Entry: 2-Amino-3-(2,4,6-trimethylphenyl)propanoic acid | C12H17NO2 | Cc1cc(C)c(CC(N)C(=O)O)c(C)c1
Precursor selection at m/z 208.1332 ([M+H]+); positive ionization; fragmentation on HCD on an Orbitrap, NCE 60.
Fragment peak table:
big peaks [>30%]: 105.0696 / 130.0775
mid-size peaks [5-30%]: 79.0539 / 91.0539 / 103.0539 / 115.0539 / 117.0696 / 119.0853 / 121.1009 / 129.0696 / 133.1009 / 145.1009
